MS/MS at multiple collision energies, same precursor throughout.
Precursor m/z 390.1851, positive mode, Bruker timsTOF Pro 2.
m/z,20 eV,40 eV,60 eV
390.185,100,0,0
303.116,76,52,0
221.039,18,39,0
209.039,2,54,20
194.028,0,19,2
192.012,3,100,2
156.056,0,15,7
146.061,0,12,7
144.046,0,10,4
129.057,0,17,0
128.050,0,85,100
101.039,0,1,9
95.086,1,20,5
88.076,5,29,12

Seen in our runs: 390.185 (C20H28N3O3S+) tops the low-energy scan, 128.050 (C9H6N+) tops the high-energy scan.
{"adduct": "[M+H]+", "fragments": "303.116 C16H19N2O2S+; 194.028 C9H8NO2S+; 192.012 C9H6NO2S+; 128.050 C9H6N+; 95.086 C7H11+; 88.076 C4H10NO+", "formula": "C20H27N3O3S", "smiles": "O=S(=O)(NCC1(N2CCOCC2)CCCCC1)c1cccc2cnccc12"}
